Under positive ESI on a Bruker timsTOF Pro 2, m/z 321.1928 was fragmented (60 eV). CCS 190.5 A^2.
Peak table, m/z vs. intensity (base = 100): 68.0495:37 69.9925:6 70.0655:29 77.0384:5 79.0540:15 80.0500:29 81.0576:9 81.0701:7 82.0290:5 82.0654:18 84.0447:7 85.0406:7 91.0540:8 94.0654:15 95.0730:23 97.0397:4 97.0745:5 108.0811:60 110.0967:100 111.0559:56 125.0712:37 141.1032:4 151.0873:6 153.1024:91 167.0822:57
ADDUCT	[M+H]+
FORMULA	C16H24N4O3
SMILES	CC(C)(C)c1cc(NC(=O)C(=O)NC2CCN(C3CC3)C2)no1
